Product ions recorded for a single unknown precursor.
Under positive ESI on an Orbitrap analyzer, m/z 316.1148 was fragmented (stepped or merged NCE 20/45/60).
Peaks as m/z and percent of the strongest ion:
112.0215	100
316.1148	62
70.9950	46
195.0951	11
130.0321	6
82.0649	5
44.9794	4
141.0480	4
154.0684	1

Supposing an [M+H]+ ion, M works out to 316.1148 - 1.0073 = 315.1075 Da.
Got 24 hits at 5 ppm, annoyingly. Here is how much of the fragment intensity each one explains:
C13H21N3O2S2 0.0 ppm, 100%
C11H15F2N7S -0.8 ppm, 97%
C10H19F2N3O4S +3.5 ppm, 94%
C8H16F3N7OS -4.4 ppm, 100%
C15H22ClNO2S +4.9 ppm, 92%
Tied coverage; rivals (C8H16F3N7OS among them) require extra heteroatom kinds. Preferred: C13H21N3O2S2, 0.0 ppm, RDBE 5.
Peak-by-peak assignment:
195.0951 C10H15N2S+, loss of C3H7NO2S
141.0480 C6H9N2S+, loss of C7H13NO2S
130.0321 C5H8NOS+, loss of C8H14N2OS
112.0215 C5H6NS+, loss of C8H16N2O2S
82.0649 C5H8N+, loss of C8H14N2O2S2
44.9794 CHS+, loss of C12H21N3O2S
Match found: C13H21N3O2S2 / S(=O)(=O)(NC1CCN(Cc2csc(C)n2)CC1)C1CC1
Some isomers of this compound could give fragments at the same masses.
